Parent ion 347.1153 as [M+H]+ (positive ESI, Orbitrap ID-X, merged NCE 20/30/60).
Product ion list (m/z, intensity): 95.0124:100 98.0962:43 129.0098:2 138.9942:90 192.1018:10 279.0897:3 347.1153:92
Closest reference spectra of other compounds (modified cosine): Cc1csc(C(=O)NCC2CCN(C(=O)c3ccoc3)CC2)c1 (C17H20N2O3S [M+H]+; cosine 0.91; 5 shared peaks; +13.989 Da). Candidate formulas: C17H19N2O4P (-0.6 ppm), C18H19ClN2O3 (-1.1 ppm), C14H17F3N4OS (+1.5 ppm), C10H19N8O2PS (-2.6 ppm); 43 CHNOPSFCl formulas within 5 ppm. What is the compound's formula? C18H19ClN2O3. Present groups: amide, benzene ring, piperidine, furan, aryl chloride. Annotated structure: O=C(NCC1CCN(C(=O)c2ccoc2)CC1)c1ccccc1Cl.
